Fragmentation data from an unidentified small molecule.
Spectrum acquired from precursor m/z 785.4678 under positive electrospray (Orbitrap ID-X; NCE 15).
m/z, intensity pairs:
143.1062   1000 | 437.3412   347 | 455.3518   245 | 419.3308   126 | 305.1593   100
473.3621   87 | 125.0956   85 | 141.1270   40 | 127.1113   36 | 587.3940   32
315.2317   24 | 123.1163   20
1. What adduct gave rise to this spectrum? [M+H]+
2. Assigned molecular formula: C41H68O14
3. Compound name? Isoastragaloside IV
4. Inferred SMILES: CC(C)(OC1OC(CO)C(O)C(O)C1O)C1CCC(C)(C2C(O)CC3(C)C4CC(O)C5C(C)(C)C(OC6OCC(O)C(O)C6O)CCC56CC46CCC23C)O1
5. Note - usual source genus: Astragalus
